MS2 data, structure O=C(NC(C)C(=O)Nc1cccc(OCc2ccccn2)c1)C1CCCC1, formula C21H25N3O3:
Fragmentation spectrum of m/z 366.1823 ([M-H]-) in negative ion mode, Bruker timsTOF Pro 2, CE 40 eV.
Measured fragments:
199.0879 ... 7%, 134.0251 ... 100%, 107.0379 ... 25%
